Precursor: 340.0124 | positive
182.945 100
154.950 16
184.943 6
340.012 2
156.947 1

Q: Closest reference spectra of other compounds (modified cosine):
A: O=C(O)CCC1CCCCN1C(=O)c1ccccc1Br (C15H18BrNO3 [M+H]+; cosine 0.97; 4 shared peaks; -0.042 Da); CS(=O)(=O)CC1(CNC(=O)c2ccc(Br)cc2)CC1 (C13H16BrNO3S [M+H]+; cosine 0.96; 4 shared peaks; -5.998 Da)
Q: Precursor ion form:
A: [M+H]+
Q: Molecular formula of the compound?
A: C13H14BrN3OS
Q: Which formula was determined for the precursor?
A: C13H15BrN3OS+
Q: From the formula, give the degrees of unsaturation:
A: 8
Q: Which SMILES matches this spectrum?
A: CC(C)(C)c1nsc(NC(=O)c2ccccc2Br)n1
Q: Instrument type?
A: Bruker timsTOF Pro 2
Q: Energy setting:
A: 40 eV
Q: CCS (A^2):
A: 168.8
